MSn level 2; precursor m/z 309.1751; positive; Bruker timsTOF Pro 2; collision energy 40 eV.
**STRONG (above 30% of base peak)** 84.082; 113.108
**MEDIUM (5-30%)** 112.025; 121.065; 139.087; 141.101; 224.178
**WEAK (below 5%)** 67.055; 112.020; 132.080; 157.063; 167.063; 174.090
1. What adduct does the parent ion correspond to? [M+H]+
2. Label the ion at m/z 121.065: C8H9O+
3. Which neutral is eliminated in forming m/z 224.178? C3H3NS
4. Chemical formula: C15H24N4OS
5. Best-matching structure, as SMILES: CC(c1nccs1)N1CCN(C(=O)C(N)C2CCC2)CC1
